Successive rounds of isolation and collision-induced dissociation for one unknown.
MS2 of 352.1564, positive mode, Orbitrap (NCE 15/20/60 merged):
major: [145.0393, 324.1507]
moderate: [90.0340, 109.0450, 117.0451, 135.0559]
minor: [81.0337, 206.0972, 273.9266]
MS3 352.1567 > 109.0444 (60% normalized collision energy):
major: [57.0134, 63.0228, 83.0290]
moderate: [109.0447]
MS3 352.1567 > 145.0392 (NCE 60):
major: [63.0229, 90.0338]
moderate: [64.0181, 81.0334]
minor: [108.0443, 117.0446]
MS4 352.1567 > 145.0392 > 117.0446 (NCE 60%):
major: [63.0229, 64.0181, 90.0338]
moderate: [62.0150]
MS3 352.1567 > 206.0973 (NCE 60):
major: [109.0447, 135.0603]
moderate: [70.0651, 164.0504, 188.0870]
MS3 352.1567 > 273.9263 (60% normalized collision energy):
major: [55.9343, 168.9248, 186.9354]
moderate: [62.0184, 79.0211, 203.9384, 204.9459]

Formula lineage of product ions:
C19H19FN5O+ -(C12H13N5O)-> C7H6F+
C19H19FN5O+ -(C7H6N4)-> C12H13FNO+
Ion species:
[M+H]+
State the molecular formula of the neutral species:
C19H18FN5O
Propose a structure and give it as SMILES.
c1(-n2cnnn2)cccc(C(=O)N2CCCC2Cc2ccc(F)cc2)c1
